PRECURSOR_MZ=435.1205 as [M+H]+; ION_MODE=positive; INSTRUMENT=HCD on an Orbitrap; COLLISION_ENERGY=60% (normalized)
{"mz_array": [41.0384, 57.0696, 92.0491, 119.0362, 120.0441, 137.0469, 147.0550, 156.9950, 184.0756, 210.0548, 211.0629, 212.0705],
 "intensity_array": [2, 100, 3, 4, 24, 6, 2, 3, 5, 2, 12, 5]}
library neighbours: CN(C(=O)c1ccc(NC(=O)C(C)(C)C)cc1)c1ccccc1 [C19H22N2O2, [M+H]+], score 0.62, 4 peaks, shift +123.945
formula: C20H22N2O7S
fragments: 120.0441 C7H6NO+; 119.0362 C7H5NO+; 57.0696 C4H9+
diagnostic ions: 57.0696 = butyl cation
rdbe: 11
class: Benzene and substituted derivatives / Benzoic acids and derivatives
smiles: CC(C)(C)C(=O)Oc1ccc(S(=O)(=O)Nc2ccccc2C(=O)NCC(=O)O)cc1
name: Sivelestat
